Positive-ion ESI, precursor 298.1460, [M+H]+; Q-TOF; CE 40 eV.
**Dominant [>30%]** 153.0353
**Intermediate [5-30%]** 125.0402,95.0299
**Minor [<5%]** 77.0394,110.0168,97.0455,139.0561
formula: C15H20FNO4
groups: amide; alcohol; methoxy; benzene ring; piperidine; aryl fluoride
smiles: COc1cc(C(=O)N2CCC(OCCO)CC2)ccc1F
